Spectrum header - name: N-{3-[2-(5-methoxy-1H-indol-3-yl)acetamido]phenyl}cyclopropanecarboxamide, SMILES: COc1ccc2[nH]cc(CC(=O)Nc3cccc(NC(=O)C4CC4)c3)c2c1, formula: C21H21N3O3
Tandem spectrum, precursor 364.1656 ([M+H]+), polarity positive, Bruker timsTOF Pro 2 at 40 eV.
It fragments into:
mz = [109.0764,117.0577,145.0528,160.0764,177.1026]
rel = [8,2,8,100,5]
assignment = ["C6H9N2+","C8H7N+","C9H7NO+","C10H10NO+","C10H13N2O+"]
Collision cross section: 191.9
